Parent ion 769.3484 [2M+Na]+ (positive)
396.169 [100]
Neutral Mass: 373.1790
Formula: C23H23N3O2
Instrument: Bruker timsTOF Pro 2
Collision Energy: 40 eV
Ccs: 271.1
